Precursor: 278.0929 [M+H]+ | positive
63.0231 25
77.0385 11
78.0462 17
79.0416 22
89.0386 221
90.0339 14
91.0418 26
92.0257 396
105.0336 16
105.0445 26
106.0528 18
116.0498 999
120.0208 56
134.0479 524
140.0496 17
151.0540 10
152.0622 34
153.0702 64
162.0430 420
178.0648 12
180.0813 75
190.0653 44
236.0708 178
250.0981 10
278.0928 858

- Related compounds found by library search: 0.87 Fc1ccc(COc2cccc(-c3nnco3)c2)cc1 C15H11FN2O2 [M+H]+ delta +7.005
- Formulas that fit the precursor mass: C10H17Cl2N5 (-1.7 ppm), C16H11N3O2 (+1.8 ppm), C11H17FNO4P (-8.3 ppm); 29 CHNOPSFCl formulas within 10 ppm
- What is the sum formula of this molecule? C16H11N3O2
- Major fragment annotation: 236.0708 C15H10NO2+, 162.0430 C8H6N2O2+, 134.0479 C7H6N2O+, 116.0498 C8H6N+, 89.0386 C7H5+
- Neutral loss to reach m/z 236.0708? CH2N2
- Molecular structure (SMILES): N#Cc1ccc(COc2cccc(-c3nnco3)c2)cc1
- Which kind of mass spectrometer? Bruker timsTOF Pro 2
- Energy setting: stepped 20/40/60 eV
- CCS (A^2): 170.2
